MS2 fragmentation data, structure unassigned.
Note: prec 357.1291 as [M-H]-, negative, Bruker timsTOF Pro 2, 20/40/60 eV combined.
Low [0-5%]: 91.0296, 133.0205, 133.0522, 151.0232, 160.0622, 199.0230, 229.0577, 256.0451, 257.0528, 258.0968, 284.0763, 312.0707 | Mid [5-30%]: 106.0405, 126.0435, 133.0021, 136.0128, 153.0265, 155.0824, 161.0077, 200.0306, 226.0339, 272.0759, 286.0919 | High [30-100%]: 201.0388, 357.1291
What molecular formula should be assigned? C14H17F3N6O2. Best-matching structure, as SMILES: CCNC(=O)CN(CC)C(=O)c1cc(C)nc2nc(C(F)(F)F)nn12. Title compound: N-ethyl-2-{N-ethyl-1-[5-methyl-2-(trifluoromethyl)-[1,2,4]triazolo[1,5-a]pyrimidin-7-yl]formamido}acetamide.
